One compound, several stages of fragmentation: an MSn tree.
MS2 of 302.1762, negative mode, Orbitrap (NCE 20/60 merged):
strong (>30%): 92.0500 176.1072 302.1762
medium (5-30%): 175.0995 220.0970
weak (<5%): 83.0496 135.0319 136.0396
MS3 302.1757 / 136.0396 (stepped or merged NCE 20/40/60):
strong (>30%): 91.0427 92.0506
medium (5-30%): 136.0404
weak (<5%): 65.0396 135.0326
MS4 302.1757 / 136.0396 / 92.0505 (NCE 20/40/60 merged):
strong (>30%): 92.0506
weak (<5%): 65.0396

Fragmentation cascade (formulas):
C18H24NO3-, minus C11H18O gives C7H6NO2-, minus CO2 gives C6H6N-
{"adduct": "[M-H]-", "formula": "C18H25NO3", "smiles": "CCCCC(=O)Nc1ccc(C(=O)OC2CCCCC2)cc1"}
